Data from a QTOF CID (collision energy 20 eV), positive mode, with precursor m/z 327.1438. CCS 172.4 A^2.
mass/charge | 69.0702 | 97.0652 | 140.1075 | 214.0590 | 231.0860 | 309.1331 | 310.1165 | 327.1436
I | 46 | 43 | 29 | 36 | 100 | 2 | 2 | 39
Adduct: [M+H]+
Formula: C15H17F3N4O
Precursor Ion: C15H18F3N4O+
Fragments: 231.0860 C9H10F3N4+, 214.0590 C9H7F3N3+, 140.1075 C8H14NO+, 97.0652 C6H9O+, 69.0702 C5H9+
Rdbe: 8
Groups: amide, nitrile, pyridine, trifluoromethyl
Smiles: N#Cc1ccc(C(F)(F)F)nc1NCCNC(=O)C1CCCC1
